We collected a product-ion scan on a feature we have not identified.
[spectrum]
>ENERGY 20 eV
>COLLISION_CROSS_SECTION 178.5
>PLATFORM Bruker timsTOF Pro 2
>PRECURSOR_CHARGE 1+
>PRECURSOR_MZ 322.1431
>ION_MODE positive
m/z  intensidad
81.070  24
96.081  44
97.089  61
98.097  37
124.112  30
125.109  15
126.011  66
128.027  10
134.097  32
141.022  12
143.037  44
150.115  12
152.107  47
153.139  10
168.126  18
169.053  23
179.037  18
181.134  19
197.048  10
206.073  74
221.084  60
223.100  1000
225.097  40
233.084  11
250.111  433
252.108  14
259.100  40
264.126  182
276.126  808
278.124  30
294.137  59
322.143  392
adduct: [M+H]+
formula: C15H20ClN5O
name: {1-[(1R,2S)-2-{[(5-chloropyridin-2-yl)methyl]amino}cyclohexyl]-1H-1,2,3-triazol-4-yl}methanol
smiles: OCc1cn(C2CCCCC2NCc2ccc(Cl)cn2)nn1
